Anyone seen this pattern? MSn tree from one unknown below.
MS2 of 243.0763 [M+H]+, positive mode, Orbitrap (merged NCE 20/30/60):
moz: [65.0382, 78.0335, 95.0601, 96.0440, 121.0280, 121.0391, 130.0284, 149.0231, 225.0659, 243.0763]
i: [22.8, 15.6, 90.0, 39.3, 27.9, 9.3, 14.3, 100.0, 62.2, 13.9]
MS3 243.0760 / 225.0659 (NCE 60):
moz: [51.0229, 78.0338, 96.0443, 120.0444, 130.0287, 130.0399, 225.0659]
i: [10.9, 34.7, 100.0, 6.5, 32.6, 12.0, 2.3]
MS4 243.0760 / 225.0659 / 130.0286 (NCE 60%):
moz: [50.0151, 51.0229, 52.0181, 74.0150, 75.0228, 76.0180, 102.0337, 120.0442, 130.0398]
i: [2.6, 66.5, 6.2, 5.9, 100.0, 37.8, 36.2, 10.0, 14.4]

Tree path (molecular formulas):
C13H11N2O3+, minus H2O gives C13H9N2O2+, minus C5H5NO gives C8H4NO+
1. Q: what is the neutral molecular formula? C13H10N2O3
2. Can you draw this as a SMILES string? O=C(O)c1ccccc1C(=O)Nc1ccccn1
3. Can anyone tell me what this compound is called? 2-[(pyridin-2-yl)carbamoyl]benzoic acid
